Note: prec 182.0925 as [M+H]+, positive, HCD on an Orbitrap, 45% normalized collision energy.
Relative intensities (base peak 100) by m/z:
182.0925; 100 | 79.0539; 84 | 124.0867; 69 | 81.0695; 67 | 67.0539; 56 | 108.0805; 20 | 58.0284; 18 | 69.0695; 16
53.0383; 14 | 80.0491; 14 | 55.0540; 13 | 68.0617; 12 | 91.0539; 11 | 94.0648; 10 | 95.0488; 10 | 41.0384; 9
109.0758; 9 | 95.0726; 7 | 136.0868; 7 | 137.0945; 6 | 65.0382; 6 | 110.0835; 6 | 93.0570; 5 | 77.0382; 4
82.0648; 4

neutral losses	CH2O2 (formic acid (or H2O + CO)) to 136.0868
formula	C8H11N3O2
smiles	O=C(O)Cn1nnc2c1CCCC2
